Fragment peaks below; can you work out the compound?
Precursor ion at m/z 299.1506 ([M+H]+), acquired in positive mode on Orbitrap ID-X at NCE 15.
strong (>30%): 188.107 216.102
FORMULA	C16H18N4O2
SMILES	c1cccc2c1CN(C(C(=O)Nc1cn[nH]c1)C(C)C)C2=O
